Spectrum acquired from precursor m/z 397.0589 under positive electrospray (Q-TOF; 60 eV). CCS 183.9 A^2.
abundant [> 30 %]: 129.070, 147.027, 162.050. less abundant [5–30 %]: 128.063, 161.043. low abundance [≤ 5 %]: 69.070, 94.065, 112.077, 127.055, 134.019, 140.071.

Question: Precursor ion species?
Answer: [M+H]+
Question: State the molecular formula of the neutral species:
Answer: C17H21BrN2O2S
Question: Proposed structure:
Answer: CC1CC(C(=O)NC2c3cc(Br)ccc3SCC2C)CC(=O)N1
